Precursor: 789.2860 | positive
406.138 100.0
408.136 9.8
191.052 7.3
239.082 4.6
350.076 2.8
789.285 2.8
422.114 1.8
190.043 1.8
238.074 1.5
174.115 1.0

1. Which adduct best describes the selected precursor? [2M+Na]+
2. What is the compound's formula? C18H23F2N3O2S
3. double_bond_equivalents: 8
4. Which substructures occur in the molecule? aniline nitrogen; sulfonamide; benzene ring; pyrazole; aryl fluoride
5. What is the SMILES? Cc1nn(C(C)(C)C)c(C)c1S(=O)(=O)N1CCCc2ccc(F)c(F)c21
6. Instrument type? Bruker timsTOF Pro 2
7. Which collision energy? stepped 20/40/60 eV
8. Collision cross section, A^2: 277.6
